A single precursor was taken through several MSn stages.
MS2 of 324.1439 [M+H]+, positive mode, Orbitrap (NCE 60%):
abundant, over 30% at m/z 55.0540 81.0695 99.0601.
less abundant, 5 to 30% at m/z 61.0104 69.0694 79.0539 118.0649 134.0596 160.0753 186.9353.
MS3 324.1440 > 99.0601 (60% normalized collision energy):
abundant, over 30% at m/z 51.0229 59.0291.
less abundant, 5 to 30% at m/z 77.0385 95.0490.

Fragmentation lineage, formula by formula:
C14H24F2NO3S+ -(C8H16FNO3S)-> C6H8F+
formula: C14H23F2NO3S
smiles: O=C(NS(=O)(=O)CC1CCCCC1)C1CCCC1C(F)F
